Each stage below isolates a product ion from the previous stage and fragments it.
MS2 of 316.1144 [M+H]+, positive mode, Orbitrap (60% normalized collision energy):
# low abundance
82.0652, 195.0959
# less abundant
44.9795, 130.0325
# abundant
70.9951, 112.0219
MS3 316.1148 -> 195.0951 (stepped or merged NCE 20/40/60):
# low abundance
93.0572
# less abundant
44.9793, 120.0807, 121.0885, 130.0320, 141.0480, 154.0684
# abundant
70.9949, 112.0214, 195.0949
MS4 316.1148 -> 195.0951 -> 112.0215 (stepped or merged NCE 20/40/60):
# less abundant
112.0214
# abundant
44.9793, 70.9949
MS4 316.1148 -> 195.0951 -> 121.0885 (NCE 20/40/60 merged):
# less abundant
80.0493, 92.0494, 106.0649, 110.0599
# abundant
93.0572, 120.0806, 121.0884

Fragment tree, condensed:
C13H22N3O2S2+ -(C3H7NO2S)-> C10H15N2S+ -(C5H9N)-> C5H6NS+
Formula	C13H21N3O2S2
Smiles	Cc1nc(CN2CCC(NS(=O)(=O)C3CC3)CC2)cs1
